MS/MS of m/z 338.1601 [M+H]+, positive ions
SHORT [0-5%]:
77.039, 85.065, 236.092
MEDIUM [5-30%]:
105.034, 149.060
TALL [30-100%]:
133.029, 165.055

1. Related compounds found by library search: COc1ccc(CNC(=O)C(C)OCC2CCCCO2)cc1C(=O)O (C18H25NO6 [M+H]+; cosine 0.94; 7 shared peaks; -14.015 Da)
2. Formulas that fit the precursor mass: C17H23NO6 (+0.8 ppm), C16H24N3O3P (-8.0 ppm), C13H24F5NOS (+8.7 ppm); 37 CHNOPSFCl formulas within 10 ppm
3. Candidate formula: C17H23NO6
4. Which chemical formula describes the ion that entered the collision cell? C17H24NO6+
5. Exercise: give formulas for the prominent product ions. 165.055 C9H9O3+; 149.060 C9H9O2+; 133.029 C8H5O2+; 105.034 C7H5O+; 77.039 C6H5+
6. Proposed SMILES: COc1ccc(CNC(=O)C(C)OCC2CCCO2)cc1C(=O)O
7. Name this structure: 2-methoxy-5-({2-[(oxolan-2-yl)methoxy]propanamido}methyl)benzoic acid
8. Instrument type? Bruker timsTOF Pro 2
9. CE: 40 eV
10. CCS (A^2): 177.3
